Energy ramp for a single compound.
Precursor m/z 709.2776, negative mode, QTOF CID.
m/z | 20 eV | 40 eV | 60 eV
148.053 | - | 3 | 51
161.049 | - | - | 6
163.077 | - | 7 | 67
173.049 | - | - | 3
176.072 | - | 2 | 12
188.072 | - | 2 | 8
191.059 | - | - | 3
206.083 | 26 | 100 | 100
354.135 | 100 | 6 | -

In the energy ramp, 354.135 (C20H20NO5-) starts as the base peak and 206.083 (C11H12NO3-) ends as it.
Question: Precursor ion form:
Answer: [2M-H]-
Question: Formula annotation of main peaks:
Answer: 354.135 C20H20NO5-; 206.083 C11H12NO3-; 176.072 C10H10NO2-; 163.077 C10H11O2-; 148.053 C9H8O2-
Question: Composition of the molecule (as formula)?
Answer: C20H21NO5
Question: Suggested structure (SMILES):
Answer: COc1ccc2c(c1)CC(C(=O)NCC(C(=O)O)c1ccccc1)CO2
